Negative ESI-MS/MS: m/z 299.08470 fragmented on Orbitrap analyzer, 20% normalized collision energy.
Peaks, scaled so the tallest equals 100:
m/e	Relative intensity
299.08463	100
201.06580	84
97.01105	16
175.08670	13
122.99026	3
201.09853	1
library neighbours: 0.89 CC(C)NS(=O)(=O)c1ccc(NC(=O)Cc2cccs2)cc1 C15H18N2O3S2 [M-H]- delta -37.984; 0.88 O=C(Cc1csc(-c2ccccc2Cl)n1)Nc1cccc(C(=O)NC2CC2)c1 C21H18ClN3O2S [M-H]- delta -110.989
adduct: [M-H]-
candidate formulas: C13H14F2N2O4 (-0.6 ppm), C8H20N4O4S2 (-2.1 ppm), C13H18Cl2N4 (+3.7 ppm), C16H16N2O2S (-4.2 ppm); 23 CHNOPSFCl formulas within 5 ppm
formula: C16H16N2O2S
smiles: CCN1C(=O)Cc2cc(NC(=O)Cc3cccs3)ccc21
